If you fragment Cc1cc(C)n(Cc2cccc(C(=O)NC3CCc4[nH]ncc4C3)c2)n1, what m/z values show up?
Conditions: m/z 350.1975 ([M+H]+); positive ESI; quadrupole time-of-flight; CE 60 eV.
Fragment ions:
#mass/charge Intensity Ion
77.039 17 C6H5+
79.055 14 C6H7+
80.050 3 C5H6N+
91.055 100 C7H7+
92.050 8 C6H6N+
93.058 11 C6H7N+
105.058 3 C7H7N+
106.066 31 C7H8N+
116.050 8 C8H6N+
119.058 97
120.068 18 C7H8N2+
130.067 3 C9H8N+
134.060 47 C8H8NO+
165.070 3
167.073 3 C12H9N+
168.081 7 C12H10N+
170.085 3 C11H10N2+
192.080 3
Collision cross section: 179.7
